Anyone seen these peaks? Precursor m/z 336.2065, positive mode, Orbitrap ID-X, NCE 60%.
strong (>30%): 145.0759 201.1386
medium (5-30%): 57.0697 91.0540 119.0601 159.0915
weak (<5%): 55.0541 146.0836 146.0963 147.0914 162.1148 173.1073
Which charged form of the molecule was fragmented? [M+H]+
Empirical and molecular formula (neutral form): C21H25N3O
The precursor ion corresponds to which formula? C21H26N3O+
Formula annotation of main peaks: 201.1386 C13H17N2+; 159.0915 C10H11N2+; 145.0759 C9H9N2+; 91.0540 C7H7+; 57.0697 C4H9+
Top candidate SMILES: CC(C)Cn1c(C(C)NC(=O)Cc2ccccc2)nc2ccccc21
